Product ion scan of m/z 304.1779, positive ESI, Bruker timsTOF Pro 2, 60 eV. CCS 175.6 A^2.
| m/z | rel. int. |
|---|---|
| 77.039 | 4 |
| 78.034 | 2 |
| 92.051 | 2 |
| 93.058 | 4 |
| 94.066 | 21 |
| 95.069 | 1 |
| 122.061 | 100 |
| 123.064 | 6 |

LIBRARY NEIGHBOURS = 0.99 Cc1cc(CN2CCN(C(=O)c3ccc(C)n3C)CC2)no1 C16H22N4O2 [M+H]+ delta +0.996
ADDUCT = [M+H]+
CANDIDATE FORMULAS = C15H21N5O2 (+3.6 ppm), C15H29NOS2 (+5.2 ppm), C14H25NO6 (+8.0 ppm); 16 CHNOPSFCl formulas within 10 ppm
FORMULA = C15H21N5O2
FRAGMENTS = 122.061 C7H8NO+; 94.066 C6H8N+; 93.058 C6H7N+; 77.039 C6H5+
SMILES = Cc1nc(CN2CCN(C(=O)c3ccc(C)n3C)CC2)no1
NAME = 1-(1,5-dimethyl-1H-pyrrole-2-carbonyl)-4-[(5-methyl-1,2,4-oxadiazol-3-yl)methyl]piperazine
